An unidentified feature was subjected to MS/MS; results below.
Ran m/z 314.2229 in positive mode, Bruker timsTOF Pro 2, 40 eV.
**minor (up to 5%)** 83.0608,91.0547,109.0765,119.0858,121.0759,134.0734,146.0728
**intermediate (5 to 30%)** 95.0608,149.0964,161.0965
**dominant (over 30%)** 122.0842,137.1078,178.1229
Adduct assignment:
[M+H]+
Neutral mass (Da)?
313.2154
Identify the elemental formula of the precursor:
C19H28N3O+
What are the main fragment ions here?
178.1229 C11H16NO+, 161.0965 C11H13O+, 149.0964 C10H13O+, 137.1078 C8H13N2+, 122.0842 C7H10N2+, 119.0858 C9H11+, 109.0765 C6H9N2+, 83.0608 C4H7N2+
Deduce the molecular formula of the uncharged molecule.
C19H27N3O
Number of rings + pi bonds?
8
Can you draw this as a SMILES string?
C1Cc2c(cccc2OC)CCN1Cc1c[nH]nc1C(C)(C)C
